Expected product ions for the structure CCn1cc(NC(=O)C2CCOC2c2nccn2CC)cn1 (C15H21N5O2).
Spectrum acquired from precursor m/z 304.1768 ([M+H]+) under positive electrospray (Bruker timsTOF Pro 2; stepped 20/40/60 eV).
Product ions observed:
m/z 121.0769 (I 227)
m/z 125.0717 (I 85)
m/z 136.1002 (I 65)
m/z 137.1081 (I 138)
m/z 149.1082 (I 138)
m/z 162.1035 (I 71)
m/z 167.1188 (I 540)
m/z 190.0985 (I 174)
m/z 193.0980 (I 627)
m/z 286.1678 (I 114)
m/z 304.1777 (I 999)
Ion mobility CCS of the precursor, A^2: 176.5
